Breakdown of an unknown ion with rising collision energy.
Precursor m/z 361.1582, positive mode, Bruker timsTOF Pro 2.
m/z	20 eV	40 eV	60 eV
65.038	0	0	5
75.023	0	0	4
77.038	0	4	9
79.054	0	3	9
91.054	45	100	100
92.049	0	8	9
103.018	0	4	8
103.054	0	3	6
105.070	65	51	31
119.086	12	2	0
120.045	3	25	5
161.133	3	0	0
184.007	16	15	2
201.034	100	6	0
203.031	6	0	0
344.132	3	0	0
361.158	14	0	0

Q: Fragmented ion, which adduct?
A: [M+H]+
Q: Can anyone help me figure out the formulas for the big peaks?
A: 184.007 C7H6NO3S+; 120.045 C7H6NO+; 119.086 C9H11+; 105.070 C8H9+; 91.054 C7H7+
Q: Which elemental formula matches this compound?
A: C19H24N2O3S
Q: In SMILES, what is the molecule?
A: O=S(=O)(NCC(Cc1ccccc1)C(C)C)c1cccc(C(N)=O)c1
Q: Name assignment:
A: 3-[(2-benzyl-3-methylbutyl)sulfamoyl]benzamide
